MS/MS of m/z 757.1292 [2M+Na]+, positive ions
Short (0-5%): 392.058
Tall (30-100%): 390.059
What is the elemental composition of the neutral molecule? C17H15F2NO4S
Instrument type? Bruker timsTOF Pro 2
Collision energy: 40 eV
Collision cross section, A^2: 245.8
